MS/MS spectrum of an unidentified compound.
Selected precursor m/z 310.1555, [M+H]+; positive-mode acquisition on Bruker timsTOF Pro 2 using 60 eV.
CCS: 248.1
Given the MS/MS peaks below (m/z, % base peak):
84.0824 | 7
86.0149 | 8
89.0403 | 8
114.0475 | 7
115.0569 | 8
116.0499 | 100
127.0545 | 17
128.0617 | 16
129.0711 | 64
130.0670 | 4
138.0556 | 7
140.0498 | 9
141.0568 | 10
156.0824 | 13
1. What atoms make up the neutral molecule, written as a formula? C18H19N3O2
2. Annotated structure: N#Cc1ccc2c(c1)CCCC2NCc1noc2c1COCC2
